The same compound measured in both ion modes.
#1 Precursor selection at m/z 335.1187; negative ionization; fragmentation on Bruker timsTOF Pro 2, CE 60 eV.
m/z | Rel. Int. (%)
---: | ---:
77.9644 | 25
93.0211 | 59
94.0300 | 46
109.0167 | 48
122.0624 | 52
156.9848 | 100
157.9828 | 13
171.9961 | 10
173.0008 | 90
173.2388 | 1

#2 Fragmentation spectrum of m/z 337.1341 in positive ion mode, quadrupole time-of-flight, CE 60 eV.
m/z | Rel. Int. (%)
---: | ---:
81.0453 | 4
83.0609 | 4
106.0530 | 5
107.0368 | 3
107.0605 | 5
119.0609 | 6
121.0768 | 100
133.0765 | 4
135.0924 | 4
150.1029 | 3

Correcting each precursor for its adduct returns 336.1260 from 335.1187 as [M-H]-, 336.1268 from 337.1341 as [M+H]+.
Predicted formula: C15H20N4O3S
Fragment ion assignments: from the [M-H]- precursor, 122.0624 C7H8NO-; 94.0300 C5H4NO-; 77.9644 NO2S-
Compound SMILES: CCOc1ccc(S(=O)(=O)NCC2CCn3ccnc3C2)cn1
